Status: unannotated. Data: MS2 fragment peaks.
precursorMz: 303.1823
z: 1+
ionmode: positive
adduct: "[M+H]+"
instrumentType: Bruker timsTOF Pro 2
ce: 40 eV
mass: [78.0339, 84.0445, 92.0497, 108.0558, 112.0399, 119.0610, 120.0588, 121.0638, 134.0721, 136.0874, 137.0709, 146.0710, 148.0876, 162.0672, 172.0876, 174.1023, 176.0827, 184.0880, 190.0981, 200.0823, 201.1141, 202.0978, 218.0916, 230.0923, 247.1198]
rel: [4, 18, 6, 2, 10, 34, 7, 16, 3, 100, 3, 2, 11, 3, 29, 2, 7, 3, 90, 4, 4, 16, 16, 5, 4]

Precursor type [M+H]+; M(neutral) = 303.1823 - 1.0073 = 302.1750 Da.
Exam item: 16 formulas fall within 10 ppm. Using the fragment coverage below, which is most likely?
C16H22N4O2 +2.5 ppm, 100%
C14H27N2O3P -3.0 ppm, 82%
C9H19FN10O +7.6 ppm, 95%
best_formula=C16H22N4O2 ppm_error=+2.5 rdbe=8
Given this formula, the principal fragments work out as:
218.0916 C11H12N3O2+, loss of C5H11N
202.0978 C11H12N3O+, loss of C5H11NO
190.0981 C10H12N3O+, loss of C6H11NO
172.0876 C10H10N3+, loss of C6H13NO2
148.0876 C8H10N3+, loss of C8H13NO2
136.0874 C7H10N3+, loss of C9H13NO2
121.0638 C8H9O+, loss of C8H14N4O
119.0610 C7H7N2+, loss of C9H16N2O2
84.0445 C4H6NO+, loss of C12H17N3O
Identified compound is 1-tert-butyl-N-(3-cyclopropylpyrazin-2-yl)-5-oxopyrrolidine-3-carboxamide; C16H22N4O2; CC(C)(C)N1CC(C(=O)Nc2nccnc2C2CC2)CC1=O
Chiral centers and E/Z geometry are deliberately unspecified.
